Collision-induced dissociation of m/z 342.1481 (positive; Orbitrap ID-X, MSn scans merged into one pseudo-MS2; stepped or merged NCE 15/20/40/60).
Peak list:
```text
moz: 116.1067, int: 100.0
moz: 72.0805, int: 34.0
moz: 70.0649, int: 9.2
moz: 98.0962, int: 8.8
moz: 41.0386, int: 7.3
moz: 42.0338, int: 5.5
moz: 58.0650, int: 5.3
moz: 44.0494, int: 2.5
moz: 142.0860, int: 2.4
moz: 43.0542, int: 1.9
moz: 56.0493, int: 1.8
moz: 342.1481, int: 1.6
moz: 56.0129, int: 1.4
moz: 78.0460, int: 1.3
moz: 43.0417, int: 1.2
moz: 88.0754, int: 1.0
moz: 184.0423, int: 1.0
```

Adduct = [M+H]+
Candidate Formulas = C15H23N3O4S (-0.3 ppm), C14H25ClFNO5 (+0.9 ppm), C10H24ClN7O2S (+2.2 ppm), C16H16FN7O (+2.3 ppm); 27 CHNOPSFCl formulas within 5 ppm
Formula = C15H23N3O4S
Name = N-[(3-methanesulfonamidophenyl)methyl]-2-methyl-1,4-oxazepane-4-carboxamide
Smiles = CC1CN(C(=O)NCc2cccc(NS(C)(=O)=O)c2)CCCO1
